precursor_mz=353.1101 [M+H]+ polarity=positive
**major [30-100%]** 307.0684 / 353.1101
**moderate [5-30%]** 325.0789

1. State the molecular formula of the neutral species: C15H20N4O2S2
2. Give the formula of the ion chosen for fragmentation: C15H21N4O2S2+
3. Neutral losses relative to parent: C2H4 (ethylene) to 325.0789, C2H6O (ethanol) to 307.0684
4. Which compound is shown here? ethyl 5-butyl-7-(methylsulfanyl)-4,5-dihydro-3H-1-thia-3,5,6,8-tetraazaacenaphthylene-2-carboxylate
5. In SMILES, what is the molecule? CCCCN1CNc2c(C(=O)OCC)sc3nc(SC)nc1c23
6. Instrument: Orbitrap ID-X
7. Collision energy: 20% (normalized)
